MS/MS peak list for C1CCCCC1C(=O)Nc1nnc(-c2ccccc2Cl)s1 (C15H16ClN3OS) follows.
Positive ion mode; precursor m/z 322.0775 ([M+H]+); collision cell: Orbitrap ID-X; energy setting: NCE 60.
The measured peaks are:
43.0290 4.4
55.0541 28.9 C4H7+
75.0009 34.7
83.0852 30.2 C6H11+
153.0211 5.3
169.9822 19.1
194.9775 4.8 C8H4ClN2S+
212.0040 100.0 C8H7ClN3S+
